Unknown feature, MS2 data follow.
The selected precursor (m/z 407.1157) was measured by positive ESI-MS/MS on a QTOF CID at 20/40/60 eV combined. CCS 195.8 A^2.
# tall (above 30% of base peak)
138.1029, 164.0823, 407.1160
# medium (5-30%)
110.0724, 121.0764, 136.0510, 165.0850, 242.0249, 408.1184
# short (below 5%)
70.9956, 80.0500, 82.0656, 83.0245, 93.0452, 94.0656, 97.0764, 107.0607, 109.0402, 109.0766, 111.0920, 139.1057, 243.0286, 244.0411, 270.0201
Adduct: [M+H]+
Formula: C19H17F3N4OS
Smiles: Cn1nc2c(c1NC(=O)Cc1csc(-c3ccc(C(F)(F)F)cc3)n1)CCC2
